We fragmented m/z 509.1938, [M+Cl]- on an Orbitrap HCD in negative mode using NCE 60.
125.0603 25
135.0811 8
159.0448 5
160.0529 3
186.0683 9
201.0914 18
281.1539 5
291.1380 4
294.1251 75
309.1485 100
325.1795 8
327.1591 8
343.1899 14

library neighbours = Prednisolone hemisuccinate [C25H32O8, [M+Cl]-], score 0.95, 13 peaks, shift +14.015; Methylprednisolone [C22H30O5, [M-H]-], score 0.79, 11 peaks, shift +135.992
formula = C26H34O8
smiles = CC1CC2C(C(O)CC3(C)C2CCC3(O)C(=O)COC(=O)CCC(=O)O)C2(C)C=CC(=O)C=C12
name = Methylprednisolone hemisuccinate
